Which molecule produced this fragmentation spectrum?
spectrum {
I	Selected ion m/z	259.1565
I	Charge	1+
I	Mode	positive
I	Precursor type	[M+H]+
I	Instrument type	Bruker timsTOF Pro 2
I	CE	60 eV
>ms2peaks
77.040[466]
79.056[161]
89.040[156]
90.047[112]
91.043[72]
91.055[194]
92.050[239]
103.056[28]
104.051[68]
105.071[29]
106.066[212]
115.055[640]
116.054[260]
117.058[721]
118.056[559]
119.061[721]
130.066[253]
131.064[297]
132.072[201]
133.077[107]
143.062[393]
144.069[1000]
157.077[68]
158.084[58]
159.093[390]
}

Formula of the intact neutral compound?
C14H18N4O
Structure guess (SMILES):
Cn1nc(CCNC(=O)NC2CC2)c2ccccc21
